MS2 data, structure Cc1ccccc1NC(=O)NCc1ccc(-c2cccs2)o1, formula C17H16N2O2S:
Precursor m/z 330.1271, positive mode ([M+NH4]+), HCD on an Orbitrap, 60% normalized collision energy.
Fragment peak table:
SHORT:
152.0160, 114.0545, 97.0102, 95.0487, 70.0284
MEDIUM:
269.0757, 241.9928, 151.0322, 124.0213, 120.0566, 103.0539, 79.0538 [C6H7+]
TALL:
179.0273, 135.0801, 105.0695
